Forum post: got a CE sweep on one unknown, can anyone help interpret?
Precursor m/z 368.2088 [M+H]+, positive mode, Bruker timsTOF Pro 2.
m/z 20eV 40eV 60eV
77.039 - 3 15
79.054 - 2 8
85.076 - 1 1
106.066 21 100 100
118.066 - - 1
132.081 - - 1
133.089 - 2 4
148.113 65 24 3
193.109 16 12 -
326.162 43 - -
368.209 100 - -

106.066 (C7H8N+) becomes the base peak at high energy, while 368.209 (C20H26N5O2+) holds that role at low energy.
Which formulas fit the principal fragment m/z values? 326.162 C17H20N5O2+, 193.109 C9H13N4O+, 148.113 C10H14N+, 106.066 C7H8N+, 77.039 C6H5+
Formula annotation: C20H25N5O2
Compound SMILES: Cc1nc(C#N)c(N2CCN(C(=O)CN(c3ccccc3)C(C)C)CC2)o1
What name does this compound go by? 2-methyl-5-(4-{2-[phenyl(propan-2-yl)amino]acetyl}piperazin-1-yl)-1,3-oxazole-4-carbonitrile
